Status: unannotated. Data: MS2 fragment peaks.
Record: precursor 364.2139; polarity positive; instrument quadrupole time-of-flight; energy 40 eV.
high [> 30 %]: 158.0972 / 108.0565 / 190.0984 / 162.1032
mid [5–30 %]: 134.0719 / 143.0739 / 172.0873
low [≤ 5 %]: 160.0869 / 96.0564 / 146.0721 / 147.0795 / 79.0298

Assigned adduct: [M+H]+. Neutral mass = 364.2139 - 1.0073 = 363.2066 Da.
formula_candidates=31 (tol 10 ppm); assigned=C21H25N5O; error=+2.0 ppm; rdbe=12
Given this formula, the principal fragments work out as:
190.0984 C10H12N3O+, loss of C11H14N2
162.1032 C9H12N3+, loss of C12H14N2O
158.0972 C11H12N+, loss of C10H14N4O
134.0719 C7H8N3+, loss of C14H18N2O
108.0565 C5H6N3+, loss of C16H20N2O
Fragment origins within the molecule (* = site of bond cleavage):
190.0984 *C(=O)C1CCN(c2cnccn2)CC1
162.1032 *C1CCN(c2cnccn2)CC1
158.0972 *CCc1c[nH]c2c(C)cccc12
Best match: Cc1cccc2c(CCNC(=O)C3CCN(c4cnccn4)CC3)c[nH]c12 [C21H25N5O]
